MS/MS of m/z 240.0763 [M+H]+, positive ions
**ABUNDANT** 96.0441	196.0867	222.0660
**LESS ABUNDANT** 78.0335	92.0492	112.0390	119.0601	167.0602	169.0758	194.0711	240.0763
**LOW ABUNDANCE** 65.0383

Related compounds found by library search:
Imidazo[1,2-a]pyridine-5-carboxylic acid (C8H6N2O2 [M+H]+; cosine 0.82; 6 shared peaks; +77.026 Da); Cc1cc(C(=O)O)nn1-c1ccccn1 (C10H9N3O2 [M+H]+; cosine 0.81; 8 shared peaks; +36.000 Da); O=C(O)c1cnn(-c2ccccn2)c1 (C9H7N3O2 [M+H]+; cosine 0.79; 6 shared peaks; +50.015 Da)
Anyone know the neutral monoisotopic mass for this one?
239.0695
Write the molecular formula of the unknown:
C13H9N3O2
Assigned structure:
O=C(O)c1cccnc1-n1cnc2ccccc21
MS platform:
Orbitrap ID-X
CE:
45% (normalized)
